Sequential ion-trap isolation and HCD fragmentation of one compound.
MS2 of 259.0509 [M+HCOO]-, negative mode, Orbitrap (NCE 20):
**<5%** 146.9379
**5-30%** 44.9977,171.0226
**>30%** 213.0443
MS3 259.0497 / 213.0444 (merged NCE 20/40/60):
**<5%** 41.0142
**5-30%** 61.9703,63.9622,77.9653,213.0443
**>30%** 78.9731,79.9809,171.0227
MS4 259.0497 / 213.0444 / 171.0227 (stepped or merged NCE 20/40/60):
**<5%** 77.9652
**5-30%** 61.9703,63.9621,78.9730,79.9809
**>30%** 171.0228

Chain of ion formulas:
C8H11N4O4S-, minus CH2O2 gives C7H9N4O2S-, minus CH2N2 gives C6H7N2O2S-
{"formula": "C7H10N4O2S", "class": "Benzene and substituted derivatives / Benzenesulfonamides", "smiles": "NC(N)=NS(=O)(=O)c1ccc(N)cc1", "name": "sulfaguanidine"}
